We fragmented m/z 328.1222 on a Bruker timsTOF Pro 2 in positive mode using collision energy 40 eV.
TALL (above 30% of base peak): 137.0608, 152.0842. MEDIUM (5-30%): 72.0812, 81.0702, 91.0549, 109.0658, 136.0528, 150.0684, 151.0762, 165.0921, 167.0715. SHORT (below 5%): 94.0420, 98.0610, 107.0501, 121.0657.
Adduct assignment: [M+H]+. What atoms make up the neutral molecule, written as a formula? C15H21NO5S. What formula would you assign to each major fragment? 152.0842 C9H12O2+; 137.0608 C8H9O2+; 109.0658 C7H9O+. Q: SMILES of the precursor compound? COc1cc(C)c(S(=O)(=O)CC(=O)N(C)C2CC2)cc1OC.
